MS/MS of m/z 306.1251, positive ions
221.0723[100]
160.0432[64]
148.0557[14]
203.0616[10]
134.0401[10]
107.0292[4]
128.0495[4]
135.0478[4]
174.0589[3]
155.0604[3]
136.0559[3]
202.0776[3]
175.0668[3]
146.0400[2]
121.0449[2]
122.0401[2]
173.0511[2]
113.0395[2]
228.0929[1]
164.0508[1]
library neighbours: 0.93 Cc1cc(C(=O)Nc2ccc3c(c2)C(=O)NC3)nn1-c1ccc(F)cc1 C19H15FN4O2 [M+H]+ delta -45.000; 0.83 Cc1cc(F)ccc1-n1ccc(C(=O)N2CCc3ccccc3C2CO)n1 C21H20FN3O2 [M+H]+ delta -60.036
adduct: [M+H]+
candidate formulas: C7H18ClF2N7O2 (-0.1 ppm), C15H16FN3O3 (+0.8 ppm), C12H21Cl2N5 (+1.4 ppm), C11H20F4NO2P (+3.4 ppm), C12H23ClF3NS (-4.5 ppm); 20 CHNOPSFCl formulas within 5 ppm
formula: C15H16FN3O3
rdbe: 9
smiles: COC(=O)C(C)NC(=O)c1cc(C)n(-c2cccc(F)c2)n1
instrument: Orbitrap ID-X
collision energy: NCE 60%
